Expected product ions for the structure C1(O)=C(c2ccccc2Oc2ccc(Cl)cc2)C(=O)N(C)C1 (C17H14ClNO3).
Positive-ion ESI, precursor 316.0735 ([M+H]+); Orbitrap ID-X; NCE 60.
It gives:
132.057	100
205.065	41
103.054	37
44.049	29
131.049	23
206.073	21
181.065	18
215.026	15
43.018	10
160.076	7
217.042	7
178.078	6
